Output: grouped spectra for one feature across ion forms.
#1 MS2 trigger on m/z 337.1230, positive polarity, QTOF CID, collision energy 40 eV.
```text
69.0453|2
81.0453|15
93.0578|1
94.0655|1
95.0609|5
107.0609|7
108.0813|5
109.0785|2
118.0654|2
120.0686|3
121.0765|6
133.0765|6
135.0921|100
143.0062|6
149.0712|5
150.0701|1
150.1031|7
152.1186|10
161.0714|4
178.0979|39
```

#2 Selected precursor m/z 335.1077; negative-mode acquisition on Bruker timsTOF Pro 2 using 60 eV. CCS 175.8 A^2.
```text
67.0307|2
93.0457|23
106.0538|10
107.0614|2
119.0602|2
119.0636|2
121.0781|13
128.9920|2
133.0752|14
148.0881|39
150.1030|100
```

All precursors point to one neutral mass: 336.1157 from 337.1230 as [M+H]+; 336.1150 from 335.1077 as [M-H]-.
Elemental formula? C16H18ClFN4O
Interpreted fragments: from the [M-H]- precursor, 150.1030 C8H12N3-, 148.0881 C8H10N3-, 133.0752 C8H9N2-, 106.0538 C6H6N2-, 93.0457 C5H5N2-
Report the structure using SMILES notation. O=C(NCc1ccc(Cl)cc1F)N1CCC(c2ccn[nH]2)CC1
Putative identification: N-[(4-chloro-2-fluorophenyl)methyl]-4-(1H-pyrazol-5-yl)piperidine-1-carboxamide
